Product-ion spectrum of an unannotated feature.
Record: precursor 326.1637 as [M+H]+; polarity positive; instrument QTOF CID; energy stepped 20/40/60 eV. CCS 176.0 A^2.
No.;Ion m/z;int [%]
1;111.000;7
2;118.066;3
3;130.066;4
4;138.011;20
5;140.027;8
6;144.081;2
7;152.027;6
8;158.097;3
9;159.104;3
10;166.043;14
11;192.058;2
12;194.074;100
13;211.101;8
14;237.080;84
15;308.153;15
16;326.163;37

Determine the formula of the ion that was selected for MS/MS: C16H25ClN3O2+. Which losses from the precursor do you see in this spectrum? H2O (water) to 308.153. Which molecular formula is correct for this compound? C16H24ClN3O2. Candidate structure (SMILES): CC(C)(O)CNC(=O)NC1CCCN(c2ccccc2Cl)C1.
